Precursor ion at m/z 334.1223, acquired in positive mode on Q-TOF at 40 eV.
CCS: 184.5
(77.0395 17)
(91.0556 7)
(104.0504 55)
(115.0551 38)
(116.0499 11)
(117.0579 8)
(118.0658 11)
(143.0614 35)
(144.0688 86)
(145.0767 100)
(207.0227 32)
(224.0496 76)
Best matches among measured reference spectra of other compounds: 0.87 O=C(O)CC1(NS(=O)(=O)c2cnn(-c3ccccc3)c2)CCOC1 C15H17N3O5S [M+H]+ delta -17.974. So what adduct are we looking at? [M+H]+. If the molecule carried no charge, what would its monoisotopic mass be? 333.1147. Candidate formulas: C16H19N3O3S (+0.9 ppm), C10H20N7O2PS (+4.0 ppm), C12H19N3O8 (-6.6 ppm); 65 CHNOPSFCl formulas within 10 ppm. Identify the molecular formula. C16H19N3O3S. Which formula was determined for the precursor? C16H20N3O3S+. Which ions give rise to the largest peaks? 224.0496 C9H10N3O2S+, 207.0227 C9H7N2O2S+, 145.0767 C9H9N2+, 144.0688 C9H8N2+, 143.0614 C9H7N2+. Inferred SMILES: c1cccc(-n2cc(S(=O)(=O)NC3CC(O)C34CCC4)cn2)c1.
